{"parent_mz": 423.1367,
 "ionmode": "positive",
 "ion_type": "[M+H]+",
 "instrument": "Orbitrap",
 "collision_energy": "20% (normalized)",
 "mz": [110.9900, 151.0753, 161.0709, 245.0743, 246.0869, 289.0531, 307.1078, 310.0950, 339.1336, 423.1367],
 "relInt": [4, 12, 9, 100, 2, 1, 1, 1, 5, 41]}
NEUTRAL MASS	422.1300
FRAGMENTS	339.1336 C19H19N2O4+, 245.0743 C13H13N2OS+, 161.0709 C9H9N2O+, 151.0753 C9H11O2+, 110.9900 C5H3OS+
FORMULA	C23H22N2O4S
RDBE	14
SMILES	COc1ccc(CC(=O)Nc2ccc3c(c2)N(C(=O)c2cccs2)CC3)cc1OC
